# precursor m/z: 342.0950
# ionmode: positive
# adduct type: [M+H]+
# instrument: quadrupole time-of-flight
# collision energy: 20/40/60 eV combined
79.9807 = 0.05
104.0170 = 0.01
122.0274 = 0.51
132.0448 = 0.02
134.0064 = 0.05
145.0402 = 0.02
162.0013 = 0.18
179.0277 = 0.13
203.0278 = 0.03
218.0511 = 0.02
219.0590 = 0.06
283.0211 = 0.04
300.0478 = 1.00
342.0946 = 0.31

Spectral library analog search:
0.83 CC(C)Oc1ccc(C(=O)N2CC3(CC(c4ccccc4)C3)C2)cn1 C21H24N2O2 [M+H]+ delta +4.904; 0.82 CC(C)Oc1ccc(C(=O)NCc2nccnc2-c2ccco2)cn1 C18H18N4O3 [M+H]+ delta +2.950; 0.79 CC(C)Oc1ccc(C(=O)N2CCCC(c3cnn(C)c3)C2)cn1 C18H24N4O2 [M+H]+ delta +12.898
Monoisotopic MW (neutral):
341.0868
Assigned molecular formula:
C14H19N3O3S2
Which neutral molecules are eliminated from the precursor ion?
C3H6 (propene) to 300.0478
Structure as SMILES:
c1cccc2nc(SCCCS(N)(=O)=O)n(C(C)C)c(=O)c12
